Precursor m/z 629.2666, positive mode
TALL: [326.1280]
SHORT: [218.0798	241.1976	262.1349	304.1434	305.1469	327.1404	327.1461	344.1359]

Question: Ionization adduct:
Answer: [2M+Na]+
Question: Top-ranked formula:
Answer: C16H18FN3O2
Question: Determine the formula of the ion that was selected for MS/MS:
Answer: C32H36F2N6NaO4+
Question: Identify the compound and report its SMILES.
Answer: CC(=O)N1CCOC2CCN(c3ccc(F)cc3C#N)CC21
Question: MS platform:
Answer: Bruker timsTOF Pro 2
Question: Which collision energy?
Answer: 60 eV
Question: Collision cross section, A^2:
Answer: 247.8
